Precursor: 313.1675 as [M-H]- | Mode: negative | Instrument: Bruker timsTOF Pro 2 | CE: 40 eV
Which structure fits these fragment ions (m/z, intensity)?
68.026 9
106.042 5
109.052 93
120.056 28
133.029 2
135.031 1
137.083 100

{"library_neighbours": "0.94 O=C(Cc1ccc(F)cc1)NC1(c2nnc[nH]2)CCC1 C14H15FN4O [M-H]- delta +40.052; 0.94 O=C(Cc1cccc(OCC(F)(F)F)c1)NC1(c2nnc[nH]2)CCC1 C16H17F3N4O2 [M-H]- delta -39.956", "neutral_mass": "314.1743", "candidate_formulas": "C12H25F3N4S (-1.4 ppm), C17H22N4O2 (+1.6 ppm), C9H26N6O4S (+3.7 ppm); 28 CHNOPSFCl formulas within 10 ppm", "formula": "C17H22N4O2", "fragments": "137.083 C6H9N4-; 120.056 C6H6N3-; 109.052 C4H5N4-", "smiles": "CC(C)Oc1ccccc1CC(=O)NC1(c2nnc[nH]2)CCC1"}
